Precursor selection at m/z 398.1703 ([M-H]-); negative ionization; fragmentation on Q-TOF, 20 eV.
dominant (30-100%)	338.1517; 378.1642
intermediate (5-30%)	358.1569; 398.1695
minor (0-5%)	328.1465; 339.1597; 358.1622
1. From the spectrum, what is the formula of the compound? C19H24F3N3O3
2. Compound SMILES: COc1ccc(CN2CCOCC2c2c(C)nn(CC(F)(F)F)c2C)cc1O
